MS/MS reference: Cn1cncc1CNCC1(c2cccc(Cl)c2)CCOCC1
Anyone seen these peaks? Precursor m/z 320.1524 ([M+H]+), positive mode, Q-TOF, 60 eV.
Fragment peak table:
81.046 [2] = C4H5N2+
83.061 [100] = C4H7N2+
95.061 [55] = C5H7N2+
96.069 [23] = C5H8N2+
115.055 [6] = C9H7+
116.063 [3] = C9H8+
125.016 [31] = C7H6Cl+
127.055 [6] = C10H7+
128.063 [9] = C10H8+
129.071 [8] = C10H9+
130.078 [3] = C10H10+
141.070 [4] = C11H9+
142.078 [6] = C11H10+
144.094 [2] = C11H12+
151.032 [3] = C9H8Cl+
153.071 [3] = C12H9+
154.078 [3] = C12H10+
157.088 [4] = C11H11N+
163.030 [3]
192.057 [6] = C11H11ClN+
Ion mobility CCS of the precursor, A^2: 172.9
